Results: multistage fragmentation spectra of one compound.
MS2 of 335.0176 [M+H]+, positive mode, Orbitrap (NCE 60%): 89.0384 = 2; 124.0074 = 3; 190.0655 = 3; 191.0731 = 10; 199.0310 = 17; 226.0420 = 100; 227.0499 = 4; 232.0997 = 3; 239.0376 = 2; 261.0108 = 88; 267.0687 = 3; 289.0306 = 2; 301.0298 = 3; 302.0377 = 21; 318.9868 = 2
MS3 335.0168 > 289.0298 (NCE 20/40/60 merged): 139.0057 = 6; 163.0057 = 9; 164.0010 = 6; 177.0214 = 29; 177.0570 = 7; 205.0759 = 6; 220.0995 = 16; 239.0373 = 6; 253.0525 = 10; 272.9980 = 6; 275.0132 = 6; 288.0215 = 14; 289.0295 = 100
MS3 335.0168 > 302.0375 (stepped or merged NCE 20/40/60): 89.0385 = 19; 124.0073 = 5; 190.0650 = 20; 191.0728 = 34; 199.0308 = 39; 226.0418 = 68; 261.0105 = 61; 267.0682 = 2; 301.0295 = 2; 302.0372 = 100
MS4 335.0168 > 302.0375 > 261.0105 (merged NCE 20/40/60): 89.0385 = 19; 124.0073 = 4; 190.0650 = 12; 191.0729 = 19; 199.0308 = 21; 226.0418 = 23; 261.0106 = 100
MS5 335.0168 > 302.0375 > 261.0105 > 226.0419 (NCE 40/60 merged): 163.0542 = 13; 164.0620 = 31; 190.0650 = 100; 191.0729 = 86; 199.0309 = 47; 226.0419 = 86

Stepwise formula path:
C16H13Cl2N2S+ -(CH2S)-> C15H11Cl2N2+
C16H13Cl2N2S+ -(HS)-> C16H12Cl2N2+ -(C2H3N)-> C14H9Cl2N+ -(Cl)-> C14H9ClN+
Formula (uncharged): C16H12Cl2N2S
Structure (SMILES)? CN1C(=S)CN=C(c2ccccc2Cl)c2cc(Cl)ccc21
